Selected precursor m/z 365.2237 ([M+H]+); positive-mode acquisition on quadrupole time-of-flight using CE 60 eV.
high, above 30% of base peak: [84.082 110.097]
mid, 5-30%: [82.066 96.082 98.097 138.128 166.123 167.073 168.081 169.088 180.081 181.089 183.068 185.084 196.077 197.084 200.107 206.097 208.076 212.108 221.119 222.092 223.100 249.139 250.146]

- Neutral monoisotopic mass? 364.2151
- What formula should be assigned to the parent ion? C23H29N2O2+
- Which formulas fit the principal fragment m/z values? 212.108 C14H14NO+; 200.107 C13H14NO+; 181.089 C13H11N+; 138.128 C9H16N+; 110.097 C7H12N+; 98.097 C6H12N+; 84.082 C5H10N+; 82.066 C5H8N+
- Peak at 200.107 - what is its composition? C13H14NO+
- From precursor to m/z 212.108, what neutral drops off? C9H15NO
- Key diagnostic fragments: 84.082 = tetrahydropyridinium (piperidine type)
- What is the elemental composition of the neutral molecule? C23H28N2O2
- What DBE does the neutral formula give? 11
- Contained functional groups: amide, methoxy, tertiary amine, benzene ring, piperidine
- Which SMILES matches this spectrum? C1CC(C(=O)Nc2ccccc2-c2ccc(OC)cc2)CN(C2CCC2)C1
